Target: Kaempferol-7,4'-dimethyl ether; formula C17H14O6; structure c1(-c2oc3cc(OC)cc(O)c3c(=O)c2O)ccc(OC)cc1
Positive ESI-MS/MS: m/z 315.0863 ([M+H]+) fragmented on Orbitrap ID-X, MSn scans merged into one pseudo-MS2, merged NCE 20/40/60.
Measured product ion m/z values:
mz <- c(315.086, 272.068, 244.073, 243.065, 271.060, 167.034, 121.065, 229.049, 93.033, 200.047, 300.062, 135.044, 137.023, 65.038, 228.042)
ab <- c(100, 27, 24, 20, 17, 15, 10, 8, 8, 7, 7, 4, 3, 2, 2)
annotation <- c("C17H15O6+", "C15H12O5+", NA, "C14H11O4+", "C15H11O5+", "C8H7O4+", NA, NA, "C6H5O+", NA, "C16H12O6+", "C8H7O2+", NA, "C5H5+", NA)
